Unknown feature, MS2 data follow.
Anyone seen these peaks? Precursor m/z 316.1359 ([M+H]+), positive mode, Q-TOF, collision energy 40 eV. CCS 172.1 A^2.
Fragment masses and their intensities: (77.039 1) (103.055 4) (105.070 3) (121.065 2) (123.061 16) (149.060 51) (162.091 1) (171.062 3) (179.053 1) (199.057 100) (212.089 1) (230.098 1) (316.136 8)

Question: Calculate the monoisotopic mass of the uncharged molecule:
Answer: 315.1282
Question: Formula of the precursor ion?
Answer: C15H20F2NO4+
Question: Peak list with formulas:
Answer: 199.057 C10H9F2O2+; 105.070 C8H9+; 103.055 C8H7+
Question: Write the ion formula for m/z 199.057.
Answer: C10H9F2O2+
Question: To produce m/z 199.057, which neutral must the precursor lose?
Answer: C5H11NO2
Question: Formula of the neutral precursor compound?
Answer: C15H19F2NO4
Question: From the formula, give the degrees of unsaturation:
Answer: 6
Question: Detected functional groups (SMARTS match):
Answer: amide; alcohol; benzene ring
Question: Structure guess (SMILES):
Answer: Cc1cc(C(=O)N(C)C2COCC2O)cc(C)c1OC(F)F
